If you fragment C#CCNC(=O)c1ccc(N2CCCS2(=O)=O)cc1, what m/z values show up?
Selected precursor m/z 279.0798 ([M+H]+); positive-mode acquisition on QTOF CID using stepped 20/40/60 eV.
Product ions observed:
m/z: 77.0387; RelativeIntensity: 20
m/z: 78.0339; RelativeIntensity: 21
m/z: 104.0500; RelativeIntensity: 35
m/z: 106.0657; RelativeIntensity: 10
m/z: 117.0580; RelativeIntensity: 3
m/z: 131.0611; RelativeIntensity: 8
m/z: 132.0451; RelativeIntensity: 100
m/z: 160.0774; RelativeIntensity: 4
m/z: 187.0871; RelativeIntensity: 86
m/z: 215.1175; RelativeIntensity: 3
m/z: 224.0376; RelativeIntensity: 33
m/z: 279.0798; RelativeIntensity: 77
CCS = 165.7
